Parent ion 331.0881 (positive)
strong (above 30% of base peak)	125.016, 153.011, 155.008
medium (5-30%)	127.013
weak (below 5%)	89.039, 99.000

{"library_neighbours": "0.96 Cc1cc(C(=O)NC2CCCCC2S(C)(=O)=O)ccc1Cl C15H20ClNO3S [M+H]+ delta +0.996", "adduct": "[M+H]+", "neutral_mass": "330.0805", "formula": "C14H19ClN2O3S", "smiles": "Cc1ccc(C(=O)NCC2CCN(S(C)(=O)=O)C2)cc1Cl", "instrument": "Bruker timsTOF Pro 2", "collision_energy": "40 eV", "ccs": "173.6"}
